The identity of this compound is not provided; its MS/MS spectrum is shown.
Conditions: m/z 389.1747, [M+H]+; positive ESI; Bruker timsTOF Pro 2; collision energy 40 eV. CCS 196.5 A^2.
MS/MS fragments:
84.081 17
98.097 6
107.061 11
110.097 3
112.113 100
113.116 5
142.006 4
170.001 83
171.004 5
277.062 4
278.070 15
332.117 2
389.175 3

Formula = C20H25ClN4O2
Groups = amide; methoxy; tertiary amine; pyridine; pyrrolidine; aryl chloride
Smiles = CCN1CCCC1CN(Cc1ccncc1)C(=O)c1cnc(OC)c(Cl)c1
